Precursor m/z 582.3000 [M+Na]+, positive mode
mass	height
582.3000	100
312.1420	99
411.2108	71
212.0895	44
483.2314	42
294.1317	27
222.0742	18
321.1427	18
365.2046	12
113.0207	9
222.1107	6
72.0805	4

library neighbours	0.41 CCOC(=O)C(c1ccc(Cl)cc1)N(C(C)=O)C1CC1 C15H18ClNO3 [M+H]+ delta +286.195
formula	C26H45N3O10
fragments	411.2108 C18H32N2NaO7+, 321.1427 C14H22N2NaO5+, 294.1317 C13H21NNaO5+, 222.0742 C9H13NNaO4+, 212.0895 C8H15NNaO4+
class	Organic acids and derivatives > Peptidomimetics > Depsipeptides
smiles	CC(O)C(=O)NC(C(=O)OC(C(=O)NC(C(=O)OC(C)C(=O)NC(C(=O)O)C(C)C)C(C)C)C(C)C)C(C)C
instrument	Orbitrap ID-X, MSn scans merged into one pseudo-MS2
collision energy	merged NCE 20/40/45/60
